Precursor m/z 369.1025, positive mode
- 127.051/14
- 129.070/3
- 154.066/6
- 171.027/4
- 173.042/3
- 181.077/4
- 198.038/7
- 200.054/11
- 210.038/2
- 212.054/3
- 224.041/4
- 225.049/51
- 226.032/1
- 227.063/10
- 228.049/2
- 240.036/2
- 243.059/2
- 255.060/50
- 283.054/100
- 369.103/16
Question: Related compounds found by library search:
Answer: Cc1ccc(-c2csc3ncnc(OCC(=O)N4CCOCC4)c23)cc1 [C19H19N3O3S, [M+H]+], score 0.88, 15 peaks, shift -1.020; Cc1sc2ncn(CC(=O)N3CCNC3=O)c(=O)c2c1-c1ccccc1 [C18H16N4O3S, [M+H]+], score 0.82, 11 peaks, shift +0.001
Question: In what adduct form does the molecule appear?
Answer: [M+H]+
Question: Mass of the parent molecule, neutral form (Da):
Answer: 368.0943
Question: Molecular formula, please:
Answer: C18H16N4O3S
Question: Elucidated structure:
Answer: O=C1NCCN1C(=O)COc1ncnc2scc(-c3ccc(C)cc3)c12
Question: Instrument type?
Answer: Bruker timsTOF Pro 2
Question: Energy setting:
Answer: stepped 20/40/60 eV
Question: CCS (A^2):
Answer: 186.9
